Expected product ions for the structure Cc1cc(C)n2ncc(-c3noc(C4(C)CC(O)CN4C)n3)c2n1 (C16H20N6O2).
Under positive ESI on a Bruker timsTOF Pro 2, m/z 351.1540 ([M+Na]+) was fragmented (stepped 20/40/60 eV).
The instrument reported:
TALL: 351.154 114.092 238.071 96.081 195.065
MEDIUM: 210.077
SHORT: 136.074 80.050
